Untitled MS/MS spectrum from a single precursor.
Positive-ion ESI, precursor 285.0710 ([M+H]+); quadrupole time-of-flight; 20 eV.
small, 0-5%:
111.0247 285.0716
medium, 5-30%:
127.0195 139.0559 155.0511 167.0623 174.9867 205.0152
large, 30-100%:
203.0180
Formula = C12H13FN2O3S
Groups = benzene ring, pyrazole, aryl fluoride
Smiles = CCOc1cc(S(=O)(=O)n2ccc(C)n2)ccc1F
